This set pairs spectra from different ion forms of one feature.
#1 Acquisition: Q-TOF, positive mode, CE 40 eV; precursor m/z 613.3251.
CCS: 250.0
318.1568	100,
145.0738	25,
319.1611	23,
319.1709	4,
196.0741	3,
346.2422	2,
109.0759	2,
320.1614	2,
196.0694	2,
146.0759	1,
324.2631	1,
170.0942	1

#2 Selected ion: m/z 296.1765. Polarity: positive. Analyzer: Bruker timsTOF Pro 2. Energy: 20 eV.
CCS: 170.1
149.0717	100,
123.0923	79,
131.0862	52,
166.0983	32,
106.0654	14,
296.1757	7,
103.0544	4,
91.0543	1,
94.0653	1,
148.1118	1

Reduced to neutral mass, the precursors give 295.1679 from 613.3251 as [2M+Na]+, 295.1692 from 296.1765 as [M+H]+.
- Elemental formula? C18H21N3O
- Annotated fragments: from the [M+H]+ precursor, 166.0983 C8H12N3O+, 149.0717 C8H9N2O+, 131.0862 C10H11+, 123.0923 C7H11N2+, 106.0654 C7H8N+
- In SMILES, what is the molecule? O=C(NCCc1ccccn1)NC1(c2ccccc2)CCC1
- What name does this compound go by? 3-(1-phenylcyclobutyl)-1-[2-(pyridin-2-yl)ethyl]urea
